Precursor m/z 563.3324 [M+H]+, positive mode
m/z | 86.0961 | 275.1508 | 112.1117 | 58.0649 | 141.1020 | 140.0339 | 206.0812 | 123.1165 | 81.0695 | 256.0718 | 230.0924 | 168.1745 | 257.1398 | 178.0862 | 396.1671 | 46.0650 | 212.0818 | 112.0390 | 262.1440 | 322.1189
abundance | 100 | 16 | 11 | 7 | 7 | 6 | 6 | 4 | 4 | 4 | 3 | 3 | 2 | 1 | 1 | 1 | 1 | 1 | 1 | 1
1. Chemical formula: C31H42N6O4
2. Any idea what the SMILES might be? CCN1C(C)(C)CC(Oc2ccc(C(=O)Nc3ccc(NC(=O)Nc4cc(C(C)(C)C)on4)cc3)nc2)CC1(C)C
3. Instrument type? Orbitrap ID-X
4. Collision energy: 45% (normalized)
